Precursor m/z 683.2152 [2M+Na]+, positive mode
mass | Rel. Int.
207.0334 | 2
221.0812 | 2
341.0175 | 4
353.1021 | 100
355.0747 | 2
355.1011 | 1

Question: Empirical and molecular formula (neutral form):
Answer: C16H15FN4O3
Question: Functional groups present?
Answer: amide, benzene ring, indole, morpholine, aryl fluoride
Question: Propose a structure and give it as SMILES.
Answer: Cc1nnc(C2CN(C(=O)c3cc4c(F)cccc4[nH]3)CCO2)o1
Question: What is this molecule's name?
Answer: 4-fluoro-2-[2-(5-methyl-1,3,4-oxadiazol-2-yl)morpholine-4-carbonyl]-1H-indole
Question: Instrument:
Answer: Bruker timsTOF Pro 2
Question: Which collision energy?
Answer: 40 eV
Question: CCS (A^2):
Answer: 240.4
